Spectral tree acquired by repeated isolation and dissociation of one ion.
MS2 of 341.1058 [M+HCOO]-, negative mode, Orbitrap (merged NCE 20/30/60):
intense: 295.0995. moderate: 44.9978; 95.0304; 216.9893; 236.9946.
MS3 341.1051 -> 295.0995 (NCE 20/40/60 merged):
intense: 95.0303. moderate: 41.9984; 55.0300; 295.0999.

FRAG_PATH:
C17H14FN4O3- -(CH2O2)-> C16H12FN4O-
State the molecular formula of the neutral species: C16H13FN4O. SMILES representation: Cn1cnc(-c2cccc(NC(=O)c3ccc(F)cc3)c2)n1.
